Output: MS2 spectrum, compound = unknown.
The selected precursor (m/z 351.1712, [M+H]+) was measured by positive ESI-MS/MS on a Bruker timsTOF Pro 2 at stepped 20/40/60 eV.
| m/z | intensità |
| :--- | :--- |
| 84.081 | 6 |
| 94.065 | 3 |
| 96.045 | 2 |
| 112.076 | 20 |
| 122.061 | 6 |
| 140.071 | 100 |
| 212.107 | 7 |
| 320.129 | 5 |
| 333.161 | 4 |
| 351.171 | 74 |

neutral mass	350.1630
precursor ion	C21H23N2O3+
neutral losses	H2O (water) to 333.161, CH5N (methylamine) to 320.129
diagnostic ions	84.081 = tetrahydropyridinium (piperidine type)
formula	C21H22N2O3
rdbe	12
groups	amide; lactam; benzene ring
smiles	N(C(=O)C1CCN(C)C(=O)C1)c1cccc(-c2ccc3c(c2)CCO3)c1
